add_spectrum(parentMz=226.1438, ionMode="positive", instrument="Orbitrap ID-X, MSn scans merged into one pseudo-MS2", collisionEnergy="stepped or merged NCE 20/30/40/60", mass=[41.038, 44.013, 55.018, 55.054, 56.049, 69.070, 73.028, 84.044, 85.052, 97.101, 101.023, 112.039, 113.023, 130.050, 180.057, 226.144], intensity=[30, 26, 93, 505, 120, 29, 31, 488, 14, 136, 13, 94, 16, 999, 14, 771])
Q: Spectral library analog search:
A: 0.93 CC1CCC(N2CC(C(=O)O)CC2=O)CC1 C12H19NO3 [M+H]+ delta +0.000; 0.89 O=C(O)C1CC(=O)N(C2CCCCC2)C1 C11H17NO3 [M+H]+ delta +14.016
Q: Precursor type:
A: [M+H]+
Q: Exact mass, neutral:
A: 225.1365
Q: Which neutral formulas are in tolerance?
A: C12H19NO3 (+0.1 ppm), C7H20ClN5O (+3.9 ppm), C9H20FNO4 (-4.9 ppm); 5 CHNOPSFCl formulas within 5 ppm
Q: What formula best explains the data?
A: C12H19NO3
Q: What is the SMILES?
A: O=C(O)C1CC(=O)N(C2CCCCCC2)C1
Q: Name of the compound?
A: 1-cycloheptyl-5-oxopyrrolidine-3-carboxylic acid
